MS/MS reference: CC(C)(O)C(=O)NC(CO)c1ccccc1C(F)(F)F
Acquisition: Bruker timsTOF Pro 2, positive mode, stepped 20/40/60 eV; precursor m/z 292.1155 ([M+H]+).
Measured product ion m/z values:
# Tall [over 30%]
91.0548 141.0515 148.0563 206.0795 246.1107
# Medium [5 to 30%]
86.0610 101.0392 104.0712 121.0454 128.0500 146.0605 168.0625 169.0468 188.0688 256.0949 272.1099 274.1056 292.1164
# Short [up to 5%]
166.0667 232.0976
